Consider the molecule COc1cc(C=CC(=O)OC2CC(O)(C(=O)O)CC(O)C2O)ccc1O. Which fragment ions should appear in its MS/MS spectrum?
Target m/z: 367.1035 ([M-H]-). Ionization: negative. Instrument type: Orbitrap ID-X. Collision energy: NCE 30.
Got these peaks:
mz_array = np.array([44.998,87.008,93.034,111.045,173.045,191.055,193.050])
intensity_array = np.array([10,3,11,3,10,100,5])
